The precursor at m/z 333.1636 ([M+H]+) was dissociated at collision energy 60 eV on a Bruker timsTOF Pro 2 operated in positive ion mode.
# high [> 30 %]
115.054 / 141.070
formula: C18H24N2O2S
fragments: 141.070 C11H9+
rdbe: 8
smiles: CN(C1CCN(Cc2cccc3ccccc23)CC1)S(C)(=O)=O
